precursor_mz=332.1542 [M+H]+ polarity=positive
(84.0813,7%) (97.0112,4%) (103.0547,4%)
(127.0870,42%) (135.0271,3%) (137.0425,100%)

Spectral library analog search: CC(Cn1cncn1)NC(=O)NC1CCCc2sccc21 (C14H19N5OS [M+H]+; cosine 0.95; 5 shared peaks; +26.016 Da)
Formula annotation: C16H21N5OS
Label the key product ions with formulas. 137.0425 C8H9S+, 127.0870 C6H11N2O+, 97.0112 C5H5S+, 84.0813 C5H10N+
Translate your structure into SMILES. O=C(NC1CCCc2sccc21)N1CCCC1Cn1ccnn1
Name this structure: (2S)-N-(4,5,6,7-tetrahydro-1-benzothiophen-4-yl)-2-[(1H-1,2,3-triazol-1-yl)methyl]pyrrolidine-1-carboxamide
Instrument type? Bruker timsTOF Pro 2
Collision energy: 40 eV
Collision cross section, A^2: 260.0
